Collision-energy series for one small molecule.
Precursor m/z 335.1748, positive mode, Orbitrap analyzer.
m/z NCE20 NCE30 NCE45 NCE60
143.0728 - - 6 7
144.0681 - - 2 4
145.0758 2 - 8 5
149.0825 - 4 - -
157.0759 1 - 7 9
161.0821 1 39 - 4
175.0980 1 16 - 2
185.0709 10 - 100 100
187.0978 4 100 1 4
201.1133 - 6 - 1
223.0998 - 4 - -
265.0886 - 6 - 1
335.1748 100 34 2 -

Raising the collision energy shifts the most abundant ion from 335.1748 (C21H23N2O2+) to 185.0709 (C11H9N2O+).
Which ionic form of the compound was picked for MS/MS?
[M+H]+
Major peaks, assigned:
187.0978 C12H13NO+, 185.0709 C11H9N2O+, 175.0980 C11H13NO+, 161.0821 C10H11NO+
Which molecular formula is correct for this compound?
C21H22N2O2
Structure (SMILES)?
Cc1ccc(C(C)C)c(OCC(=O)Nc2cccc3ncccc23)c1
Compound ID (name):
2-(2-isopropyl-5-methylphenoxy)-N-(5-quinolinyl)acetamide
